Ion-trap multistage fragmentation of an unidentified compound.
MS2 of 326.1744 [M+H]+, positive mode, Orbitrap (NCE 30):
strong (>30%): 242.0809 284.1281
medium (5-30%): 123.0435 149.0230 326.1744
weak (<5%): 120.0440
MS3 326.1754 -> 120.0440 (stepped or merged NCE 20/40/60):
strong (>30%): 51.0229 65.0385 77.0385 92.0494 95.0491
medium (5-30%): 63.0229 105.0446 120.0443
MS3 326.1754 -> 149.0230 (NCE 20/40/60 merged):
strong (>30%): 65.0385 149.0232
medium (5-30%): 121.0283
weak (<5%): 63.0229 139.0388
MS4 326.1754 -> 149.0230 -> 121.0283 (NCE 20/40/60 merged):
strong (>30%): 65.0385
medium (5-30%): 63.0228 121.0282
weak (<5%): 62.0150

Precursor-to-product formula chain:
C20H24NO3+ -(C13H18O2)-> C7H6NO+
C20H24NO3+ -(C12H19N)-> C8H5O3+ -(CO)-> C7H5O2+
Formula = C20H23NO3
Smiles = CC(C)c1cccc(C(C)C)c1NC(=O)c1ccc2c(c1)OCO2
